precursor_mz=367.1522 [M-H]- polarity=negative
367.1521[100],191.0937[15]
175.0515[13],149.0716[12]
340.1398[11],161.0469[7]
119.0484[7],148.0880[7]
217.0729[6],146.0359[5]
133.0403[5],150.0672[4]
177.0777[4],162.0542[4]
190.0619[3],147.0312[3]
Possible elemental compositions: C18H20N6O3 (-0.6 ppm), C17H24F4O4 (-4.3 ppm), C14H26ClFN4O4 (-8.7 ppm); 78 CHNOPSFCl formulas within 10 ppm
What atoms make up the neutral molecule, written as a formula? C18H20N6O3
Output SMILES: CCN(CC(=O)Nc1ccc(NC(C)=O)cc1)c1ncnc2onc(C)c12
Can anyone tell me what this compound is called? N-(4-acetamidophenyl)-2-[ethyl({3-methyl-[1,2]oxazolo[5,4-d]pyrimidin-4-yl})amino]acetamide
Instrument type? Bruker timsTOF Pro 2
CE: stepped 20/40/60 eV
CCS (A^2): 204.7
